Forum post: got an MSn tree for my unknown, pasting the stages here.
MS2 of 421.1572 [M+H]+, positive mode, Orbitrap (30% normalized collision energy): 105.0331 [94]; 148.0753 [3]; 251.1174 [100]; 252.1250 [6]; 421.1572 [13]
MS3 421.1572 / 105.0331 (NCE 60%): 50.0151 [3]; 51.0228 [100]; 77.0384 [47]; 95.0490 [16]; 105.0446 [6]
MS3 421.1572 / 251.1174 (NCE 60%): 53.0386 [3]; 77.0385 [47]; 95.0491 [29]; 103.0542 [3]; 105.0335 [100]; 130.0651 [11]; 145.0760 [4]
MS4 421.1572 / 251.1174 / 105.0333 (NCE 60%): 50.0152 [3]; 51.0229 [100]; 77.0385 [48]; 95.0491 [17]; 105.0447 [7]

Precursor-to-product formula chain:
C24H25N2O3S+, minus C17H20N2O2S gives C7H5O+
C24H25N2O3S+, minus C8H10O2S gives C16H15N2O+, minus C9H10N2 gives C7H5O+
FORMULA	C24H24N2O3S
SMILES	Cc1ccc(C)c(S(=O)(=O)Nc2ccc3c(c2)CCCN3C(=O)c2ccccc2)c1
